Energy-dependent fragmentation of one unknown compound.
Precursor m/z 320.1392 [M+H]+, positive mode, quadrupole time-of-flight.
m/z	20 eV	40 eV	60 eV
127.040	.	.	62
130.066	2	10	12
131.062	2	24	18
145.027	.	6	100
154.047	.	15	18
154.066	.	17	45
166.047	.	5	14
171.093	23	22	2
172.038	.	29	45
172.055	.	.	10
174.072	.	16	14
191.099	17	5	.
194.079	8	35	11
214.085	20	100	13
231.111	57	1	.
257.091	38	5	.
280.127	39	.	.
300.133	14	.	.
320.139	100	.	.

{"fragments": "300.133 C14H17F3N3O+, 280.127 C14H16F2N3O+, 257.091 C12H12F3N2O+, 172.055 C11H7FN+, 131.062 C5H8FN2O+, 130.066 C6H9FNO+", "formula": "C14H17F4N3O", "smiles": "O=C(NCCF)NC1CCN(c2ccccc2C(F)(F)F)C1", "name": "3-(2-fluoroethyl)-1-{1-[2-(trifluoromethyl)phenyl]pyrrolidin-3-yl}urea"}
